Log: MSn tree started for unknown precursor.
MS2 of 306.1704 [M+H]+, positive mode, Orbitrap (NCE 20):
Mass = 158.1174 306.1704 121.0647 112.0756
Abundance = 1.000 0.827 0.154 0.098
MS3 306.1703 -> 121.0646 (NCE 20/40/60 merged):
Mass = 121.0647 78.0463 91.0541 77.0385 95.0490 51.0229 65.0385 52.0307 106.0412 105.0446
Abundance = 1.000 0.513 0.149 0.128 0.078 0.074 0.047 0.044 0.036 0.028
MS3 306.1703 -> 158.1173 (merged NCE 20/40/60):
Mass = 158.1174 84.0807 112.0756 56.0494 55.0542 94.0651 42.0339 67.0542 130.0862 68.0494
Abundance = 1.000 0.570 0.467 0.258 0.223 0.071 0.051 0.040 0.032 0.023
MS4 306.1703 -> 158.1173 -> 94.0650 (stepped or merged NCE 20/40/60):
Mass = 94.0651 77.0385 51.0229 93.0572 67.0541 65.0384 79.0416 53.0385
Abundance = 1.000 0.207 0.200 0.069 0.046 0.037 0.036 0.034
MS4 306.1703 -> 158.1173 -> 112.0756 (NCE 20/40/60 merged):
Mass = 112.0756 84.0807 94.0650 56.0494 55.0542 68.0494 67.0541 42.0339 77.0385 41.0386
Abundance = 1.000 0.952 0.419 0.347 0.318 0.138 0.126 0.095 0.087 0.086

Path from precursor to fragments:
C17H24NO4+ -(C9H15NO3)-> C8H9O+
C17H24NO4+ -(C9H8O2)-> C8H16NO2+ -(C2H8O2)-> C6H8N+
C17H24NO4+ -(C9H8O2)-> C8H16NO2+ -(C2H6O)-> C6H10NO+
FORMULA	C17H23NO4
SMILES	CCOC(=O)C1CCN(C(=O)Cc2ccc(OC)cc2)CC1
NAME	ethyl 1-[(4-methoxyphenyl)acetyl]-4-piperidinecarboxylate
